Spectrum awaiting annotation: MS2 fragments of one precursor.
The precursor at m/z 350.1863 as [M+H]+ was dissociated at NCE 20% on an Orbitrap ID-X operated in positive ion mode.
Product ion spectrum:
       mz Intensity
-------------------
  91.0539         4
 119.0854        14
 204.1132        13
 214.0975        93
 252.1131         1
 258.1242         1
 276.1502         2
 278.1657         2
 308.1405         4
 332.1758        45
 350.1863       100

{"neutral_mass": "349.1790", "precursor_ion": "C21H24N3O2+", "fragments": "332.1758 C21H22N3O+, 214.0975 C12H12N3O+, 204.1132 C11H14N3O+, 119.0854 C9H11+", "neutral_losses": "H2O (water) to 332.1758", "formula": "C21H23N3O2", "rdbe": "12", "groups": "amide; benzene ring; pyrazole", "smiles": "Cc1c(NC(=O)C(C)(C)c2ccccc2)c(=O)n(-c2ccccc2)n1C", "name": "N-(1,5-dimethyl-3-oxo-2-phenyl-2,3-dihydro-1H-pyrazol-4-yl)-2-methyl-2-phenylpropanamide"}
